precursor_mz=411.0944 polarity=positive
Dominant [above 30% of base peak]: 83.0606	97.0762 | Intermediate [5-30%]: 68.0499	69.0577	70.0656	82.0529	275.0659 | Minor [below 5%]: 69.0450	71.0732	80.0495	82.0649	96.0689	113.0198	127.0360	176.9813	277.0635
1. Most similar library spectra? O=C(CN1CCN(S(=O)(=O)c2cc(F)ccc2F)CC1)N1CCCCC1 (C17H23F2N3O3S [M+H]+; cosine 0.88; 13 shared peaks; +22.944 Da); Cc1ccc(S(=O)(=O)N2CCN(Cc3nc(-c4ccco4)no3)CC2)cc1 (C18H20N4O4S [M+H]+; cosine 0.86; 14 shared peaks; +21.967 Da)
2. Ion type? [M+H]+
3. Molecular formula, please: C17H16F2N4O4S
4. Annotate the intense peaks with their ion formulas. 275.0659 C11H13F2N2O2S+; 113.0198 C6H3F2+; 97.0762 C5H9N2+; 83.0606 C4H7N2+; 82.0529 C4H6N2+; 70.0656 C4H8N+; 69.0577 C4H7N+; 68.0499 C4H6N+
5. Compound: 1-(2,5-difluorobenzenesulfonyl)-4-{[3-(furan-2-yl)-1,2,4-oxadiazol-5-yl]methyl}piperazine
6. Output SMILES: O=S(=O)(c1cc(F)ccc1F)N1CCN(Cc2nc(-c3ccco3)no2)CC1
7. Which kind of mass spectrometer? Bruker timsTOF Pro 2
8. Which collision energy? 60 eV
9. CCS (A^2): 194.6
